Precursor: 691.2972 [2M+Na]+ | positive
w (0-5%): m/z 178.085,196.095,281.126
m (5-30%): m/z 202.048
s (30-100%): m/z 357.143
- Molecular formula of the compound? C17H22N2O5
- Structure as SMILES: COCC1(C(=O)O)CCCN(C(=O)CNC(=O)c2ccccc2)C1
- MS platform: Bruker timsTOF Pro 2
- Collision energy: 60 eV
- CCS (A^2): 248.4
